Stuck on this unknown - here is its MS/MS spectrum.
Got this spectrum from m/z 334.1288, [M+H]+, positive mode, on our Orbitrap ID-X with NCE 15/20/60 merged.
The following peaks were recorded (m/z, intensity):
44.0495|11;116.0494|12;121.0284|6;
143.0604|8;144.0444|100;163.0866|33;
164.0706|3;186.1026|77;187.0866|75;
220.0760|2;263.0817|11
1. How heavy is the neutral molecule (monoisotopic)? 333.1226
2. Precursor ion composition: C18H16N5O2+
3. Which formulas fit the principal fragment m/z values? 187.0866 C11H11N2O+, 144.0444 C9H6NO+, 116.0494 C8H6N+
4. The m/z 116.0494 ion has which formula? C8H6N+
5. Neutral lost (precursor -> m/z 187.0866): C7H5N3O
6. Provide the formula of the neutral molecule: C18H15N5O2
7. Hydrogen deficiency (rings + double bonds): 14
8. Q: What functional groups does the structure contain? amide, benzene ring, indole
9. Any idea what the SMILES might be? c1[nH]c2ccccc2c1C(=O)NCCn1nnc2ccccc2c1=O
